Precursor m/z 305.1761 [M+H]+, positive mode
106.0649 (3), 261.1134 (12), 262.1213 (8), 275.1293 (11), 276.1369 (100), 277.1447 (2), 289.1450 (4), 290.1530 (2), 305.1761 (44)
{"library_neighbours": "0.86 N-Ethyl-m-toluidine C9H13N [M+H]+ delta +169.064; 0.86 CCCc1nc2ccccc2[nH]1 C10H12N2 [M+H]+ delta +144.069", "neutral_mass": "304.1688", "formula": "C19H20N4", "fragments": "289.1450 C18H17N4+; 276.1369 C17H16N4+; 275.1293 C17H15N4+; 262.1213 C16H14N4+; 261.1134 C16H13N4+", "rdbe": "12", "smiles": "CCCc1nc2c(C)cc(-c3nc4ccccc4n3C)cc2[nH]1", "instrument": "Orbitrap ID-X", "collision_energy": "NCE 60%"}
